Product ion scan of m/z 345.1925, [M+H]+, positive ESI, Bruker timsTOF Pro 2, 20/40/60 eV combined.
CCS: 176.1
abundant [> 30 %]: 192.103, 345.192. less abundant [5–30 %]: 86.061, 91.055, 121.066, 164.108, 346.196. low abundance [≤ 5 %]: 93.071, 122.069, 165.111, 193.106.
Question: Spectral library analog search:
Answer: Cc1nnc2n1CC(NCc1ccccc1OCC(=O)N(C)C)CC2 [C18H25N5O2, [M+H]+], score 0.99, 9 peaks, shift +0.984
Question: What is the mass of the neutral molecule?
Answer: 344.1848
Question: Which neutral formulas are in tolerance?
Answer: C18H24N4O3 (+1.1 ppm), C13H27F3N4OS (-1.6 ppm), C15H31ClF2N2S (-3.6 ppm), C16H29N2O4P (-3.7 ppm); 43 CHNOPSFCl formulas within 10 ppm
Question: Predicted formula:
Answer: C18H24N4O3
Question: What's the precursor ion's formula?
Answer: C18H25N4O3+
Question: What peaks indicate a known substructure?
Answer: 91.055 = benzyl/tropylium
Question: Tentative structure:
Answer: O(CC(=O)N(C)C)c1ccccc1CN1CCC(c2nc(C)no2)C1
